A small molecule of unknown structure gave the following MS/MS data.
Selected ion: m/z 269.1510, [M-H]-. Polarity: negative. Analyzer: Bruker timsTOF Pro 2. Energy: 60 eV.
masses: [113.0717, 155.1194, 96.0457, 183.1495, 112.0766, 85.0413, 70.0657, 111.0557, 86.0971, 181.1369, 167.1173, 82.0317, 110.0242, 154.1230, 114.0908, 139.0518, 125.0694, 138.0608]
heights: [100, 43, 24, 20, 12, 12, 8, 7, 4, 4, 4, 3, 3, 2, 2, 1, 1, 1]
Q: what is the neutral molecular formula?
C13H22N2O4
Proposed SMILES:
CC(=O)N1CCCC1C(=O)NC(C)(C)CCC(=O)O
